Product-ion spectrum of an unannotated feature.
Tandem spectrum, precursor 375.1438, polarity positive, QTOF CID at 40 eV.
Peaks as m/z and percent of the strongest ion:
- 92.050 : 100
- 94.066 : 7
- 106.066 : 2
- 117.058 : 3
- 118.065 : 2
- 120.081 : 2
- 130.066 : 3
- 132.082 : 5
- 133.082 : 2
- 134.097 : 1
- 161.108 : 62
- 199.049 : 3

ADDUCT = [M+H]+
FORMULA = C19H17F3N4O
NAME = N-[(pyridin-3-yl)methyl]-N-({3-[4-(trifluoromethyl)phenyl]-1,2,4-oxadiazol-5-yl}methyl)cyclopropanamine
SMILES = FC(F)(F)c1ccc(-c2noc(CN(Cc3cccnc3)C3CC3)n2)cc1
